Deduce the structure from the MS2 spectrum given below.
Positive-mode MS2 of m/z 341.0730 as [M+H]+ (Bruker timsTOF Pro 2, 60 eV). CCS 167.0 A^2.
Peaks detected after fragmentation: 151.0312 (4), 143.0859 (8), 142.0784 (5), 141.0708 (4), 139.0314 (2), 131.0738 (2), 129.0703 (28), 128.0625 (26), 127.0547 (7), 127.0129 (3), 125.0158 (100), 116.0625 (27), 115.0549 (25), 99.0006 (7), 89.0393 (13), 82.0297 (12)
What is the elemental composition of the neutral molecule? C15H17ClN2O3S. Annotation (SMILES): c1ccc(Cl)cc1C1CCCCN1S(=O)(=O)Cc1ccon1.
